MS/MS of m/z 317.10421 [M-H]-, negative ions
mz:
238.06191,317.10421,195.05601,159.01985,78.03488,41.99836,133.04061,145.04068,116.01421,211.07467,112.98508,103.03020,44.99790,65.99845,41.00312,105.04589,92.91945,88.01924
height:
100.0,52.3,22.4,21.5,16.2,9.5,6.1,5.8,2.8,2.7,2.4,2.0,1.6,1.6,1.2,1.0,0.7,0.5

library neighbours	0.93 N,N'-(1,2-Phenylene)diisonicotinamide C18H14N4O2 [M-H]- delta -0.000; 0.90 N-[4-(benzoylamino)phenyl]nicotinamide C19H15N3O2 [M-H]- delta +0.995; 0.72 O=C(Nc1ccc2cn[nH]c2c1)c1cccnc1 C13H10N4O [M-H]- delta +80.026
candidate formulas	C18H14N4O2 (-0.6 ppm), C15H18ClF3N2 (+1.3 ppm), C15H23FO2S2 (-2.7 ppm); 33 CHNOPSFCl formulas within 5 ppm
formula	C18H14N4O2
fragments	238.06191 C13H8N3O2-, 195.05601 C12H7N2O-, 159.01985 C8H3N2O2-
groups	amide, benzene ring, pyridine
smiles	c1cncc(C(=O)Nc2ccccc2NC(=O)c2cccnc2)c1
instrument	Orbitrap ID-X, MSn scans merged into one pseudo-MS2
collision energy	merged NCE 20/40/45/60
